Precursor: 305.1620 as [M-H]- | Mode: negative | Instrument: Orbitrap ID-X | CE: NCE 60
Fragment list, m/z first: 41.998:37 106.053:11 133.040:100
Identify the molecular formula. C15H22N4O3. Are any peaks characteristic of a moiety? 41.998 = cyanate. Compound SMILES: CNC1(CNC(=O)Nc2cccc(NC(=O)OC)c2)CCC1.
